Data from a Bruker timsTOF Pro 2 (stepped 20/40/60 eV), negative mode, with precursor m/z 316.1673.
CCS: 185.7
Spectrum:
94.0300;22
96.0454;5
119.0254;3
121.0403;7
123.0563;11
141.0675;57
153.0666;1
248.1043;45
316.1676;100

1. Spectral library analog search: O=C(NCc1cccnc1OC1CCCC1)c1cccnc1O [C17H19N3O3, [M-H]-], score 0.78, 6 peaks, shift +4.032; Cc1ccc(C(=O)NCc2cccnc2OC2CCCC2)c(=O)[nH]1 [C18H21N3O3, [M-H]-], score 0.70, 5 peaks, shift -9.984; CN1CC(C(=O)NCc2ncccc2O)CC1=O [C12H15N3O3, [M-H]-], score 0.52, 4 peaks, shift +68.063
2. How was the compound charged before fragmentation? [M-H]-
3. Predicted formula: C17H23N3O3
4. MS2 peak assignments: 248.1043 C12H14N3O3-, 141.0675 C6H9N2O2-, 123.0563 C6H7N2O-, 121.0403 C6H5N2O-, 96.0454 C5H6NO-, 94.0300 C5H4NO-
5. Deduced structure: C1CC(=O)NC(C(=O)NCc2cccnc2OC2CCCC2)C1
